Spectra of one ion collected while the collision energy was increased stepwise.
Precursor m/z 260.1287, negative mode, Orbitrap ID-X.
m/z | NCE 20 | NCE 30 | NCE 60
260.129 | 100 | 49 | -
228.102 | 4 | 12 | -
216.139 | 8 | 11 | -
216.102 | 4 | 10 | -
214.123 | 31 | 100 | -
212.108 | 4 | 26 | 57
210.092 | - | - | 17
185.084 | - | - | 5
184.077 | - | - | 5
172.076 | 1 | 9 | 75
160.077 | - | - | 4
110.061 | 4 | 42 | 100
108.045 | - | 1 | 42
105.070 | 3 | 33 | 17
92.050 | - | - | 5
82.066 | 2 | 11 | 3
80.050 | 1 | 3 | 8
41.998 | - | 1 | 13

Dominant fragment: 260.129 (C15H18NO3-) at low energy, 110.061 (C6H8NO-) at high energy.
1. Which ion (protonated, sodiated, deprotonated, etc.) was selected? [M-H]-
2. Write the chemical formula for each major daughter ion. 228.102 C14H14NO2-, 216.139 C14H18NO-, 214.123 C14H16NO-, 212.108 C14H14NO-, 210.092 C14H12NO-, 172.076 C11H10NO-, 110.061 C6H8NO-, 108.045 C6H6NO-
3. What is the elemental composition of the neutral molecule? C15H19NO3
4. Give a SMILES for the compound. Cc1cc(C)cc(C(=O)N2CCCCC2C(=O)O)c1
5. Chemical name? 1-(3,5-DIMETHYLBENZOYL)PIPERIDINE-2-CARBOXYLIC ACID
